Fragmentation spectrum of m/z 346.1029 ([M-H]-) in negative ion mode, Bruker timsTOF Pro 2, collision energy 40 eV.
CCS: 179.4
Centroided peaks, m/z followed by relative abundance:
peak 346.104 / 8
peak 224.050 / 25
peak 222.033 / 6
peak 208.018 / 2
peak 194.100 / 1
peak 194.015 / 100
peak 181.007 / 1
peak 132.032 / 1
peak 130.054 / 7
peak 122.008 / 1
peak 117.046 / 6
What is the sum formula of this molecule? C17H18FN3O2S. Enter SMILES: c1cccc2c1S(=O)(=O)NC(CN(C)CCc1ccc(F)cc1)=N2.
